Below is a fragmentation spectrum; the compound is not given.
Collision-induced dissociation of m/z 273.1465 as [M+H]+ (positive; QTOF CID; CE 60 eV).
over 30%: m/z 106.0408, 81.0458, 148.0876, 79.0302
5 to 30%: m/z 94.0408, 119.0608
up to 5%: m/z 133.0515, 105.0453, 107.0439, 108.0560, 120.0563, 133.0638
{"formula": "C13H16N6O", "rdbe": "9", "groups": "amide, pyrrolidine, imidazole, pyrimidine", "smiles": "O=C(NCc1ncc[nH]1)c1ccnc(N2CCCC2)n1", "name": "N-[(1H-imidazol-2-yl)methyl]-2-(pyrrolidin-1-yl)pyrimidine-4-carboxamide"}
